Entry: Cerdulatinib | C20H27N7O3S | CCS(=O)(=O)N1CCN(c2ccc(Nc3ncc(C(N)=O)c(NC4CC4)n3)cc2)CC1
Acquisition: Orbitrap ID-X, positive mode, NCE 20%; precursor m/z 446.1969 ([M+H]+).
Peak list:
336.169:40 353.195:26 429.170:107[C20H25N6O3S+] 446.197:999[C20H28N7O3S+]
